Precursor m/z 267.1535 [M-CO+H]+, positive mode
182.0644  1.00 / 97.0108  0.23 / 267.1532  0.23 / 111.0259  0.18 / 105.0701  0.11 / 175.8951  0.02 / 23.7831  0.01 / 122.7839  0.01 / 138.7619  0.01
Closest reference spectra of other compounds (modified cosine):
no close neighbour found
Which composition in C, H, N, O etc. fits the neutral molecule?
C15H22N2O2S
Major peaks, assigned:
182.0644 C9H12NOS+; 111.0259 C6H7S+; 97.0108 C5H5S+
Compound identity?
3-(2-methylpropyl)-4-[3-(thiophen-3-yl)propanoyl]piperazin-2-one
Tentative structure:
CC(C)CC1C(=O)NCCN1C(=O)CCc1ccsc1
Which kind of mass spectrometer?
Bruker timsTOF Pro 2
Collision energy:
stepped 20/40/60 eV
Collision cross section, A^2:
163.3
